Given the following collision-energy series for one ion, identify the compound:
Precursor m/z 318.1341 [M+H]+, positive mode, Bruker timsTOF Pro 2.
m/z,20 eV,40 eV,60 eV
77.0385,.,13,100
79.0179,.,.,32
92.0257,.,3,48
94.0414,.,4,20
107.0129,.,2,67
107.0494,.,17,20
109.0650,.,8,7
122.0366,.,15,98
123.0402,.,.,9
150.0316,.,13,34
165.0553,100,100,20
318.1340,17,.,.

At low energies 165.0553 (C9H9O3+) dominates the spectrum; 77.0385 (C6H5+) does so at high energies.
1. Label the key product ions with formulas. 165.0553 C9H9O3+, 122.0366 C7H6O2+, 107.0494 C7H7O+, 94.0414 C6H6O+, 92.0257 C6H4O+, 77.0385 C6H5+
2. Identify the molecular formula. C17H19NO5
3. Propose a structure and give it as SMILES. COc1ccc(OC)c(C(=O)Nc2cc(OC)cc(OC)c2)c1
